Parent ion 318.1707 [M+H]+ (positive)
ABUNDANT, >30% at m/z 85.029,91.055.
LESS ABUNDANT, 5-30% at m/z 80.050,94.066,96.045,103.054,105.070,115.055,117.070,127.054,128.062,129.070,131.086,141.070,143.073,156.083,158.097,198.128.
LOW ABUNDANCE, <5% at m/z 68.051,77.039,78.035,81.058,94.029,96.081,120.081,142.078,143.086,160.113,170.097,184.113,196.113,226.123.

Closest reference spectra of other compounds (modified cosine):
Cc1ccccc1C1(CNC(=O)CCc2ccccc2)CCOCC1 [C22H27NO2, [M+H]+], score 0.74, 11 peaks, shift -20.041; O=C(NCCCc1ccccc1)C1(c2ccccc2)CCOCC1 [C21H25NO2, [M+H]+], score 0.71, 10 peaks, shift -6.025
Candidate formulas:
C18H23NO4 (+2.3 ppm), C12H25F2NO6 (-5.0 ppm), C13H21F2N5O2 (-9.2 ppm); 26 CHNOPSFCl formulas within 10 ppm
Neutral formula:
C18H23NO4
Which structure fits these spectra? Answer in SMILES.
CCOC1CC1C(=O)N1CCC(C(=O)O)(c2ccccc2)CC1
Which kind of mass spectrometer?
Bruker timsTOF Pro 2
CE:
60 eV
Collision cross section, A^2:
177.3
